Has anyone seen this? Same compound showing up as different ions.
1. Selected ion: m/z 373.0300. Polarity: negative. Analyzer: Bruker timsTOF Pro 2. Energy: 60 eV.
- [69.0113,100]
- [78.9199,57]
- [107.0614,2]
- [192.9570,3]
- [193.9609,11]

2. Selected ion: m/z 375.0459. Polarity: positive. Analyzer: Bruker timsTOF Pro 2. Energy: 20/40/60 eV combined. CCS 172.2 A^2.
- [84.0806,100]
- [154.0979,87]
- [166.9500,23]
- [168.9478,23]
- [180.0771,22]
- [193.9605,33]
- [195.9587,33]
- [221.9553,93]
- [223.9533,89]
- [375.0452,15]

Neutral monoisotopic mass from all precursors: 374.0373 from 373.0300 as [M-H]-, 374.0386 from 375.0459 as [M+H]+.
Q: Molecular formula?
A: C16H15BrN4O2
Q: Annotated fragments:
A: from the [M-H]- precursor, 193.9609 C8H5BrN-; 78.9199 Br-; 69.0113 C2HN2O-
Q: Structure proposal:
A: O=C(c1[nH]c2ccccc2c1Br)N1CCCCC1c1ncon1
